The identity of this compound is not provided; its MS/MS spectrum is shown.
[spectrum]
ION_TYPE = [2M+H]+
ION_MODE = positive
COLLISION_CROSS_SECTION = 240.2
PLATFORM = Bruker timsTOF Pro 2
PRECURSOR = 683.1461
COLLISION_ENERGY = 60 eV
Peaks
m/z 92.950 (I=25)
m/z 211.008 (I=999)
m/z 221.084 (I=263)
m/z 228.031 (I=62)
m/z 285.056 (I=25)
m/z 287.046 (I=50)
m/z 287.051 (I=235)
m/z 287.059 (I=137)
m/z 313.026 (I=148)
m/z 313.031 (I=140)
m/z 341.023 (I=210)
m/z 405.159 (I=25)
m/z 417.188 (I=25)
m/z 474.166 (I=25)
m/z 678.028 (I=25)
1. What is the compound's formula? C15H17Cl2N3O2
2. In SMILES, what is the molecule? CNC(=O)NCC(=O)N1CC=C(c2ccc(Cl)c(Cl)c2)CC1
